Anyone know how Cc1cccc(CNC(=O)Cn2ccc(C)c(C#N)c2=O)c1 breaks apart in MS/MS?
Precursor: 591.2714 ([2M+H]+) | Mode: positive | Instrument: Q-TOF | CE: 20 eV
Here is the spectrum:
175.0547:1.00, 296.1411:0.59, 175.0498:0.33, 175.0654:0.17
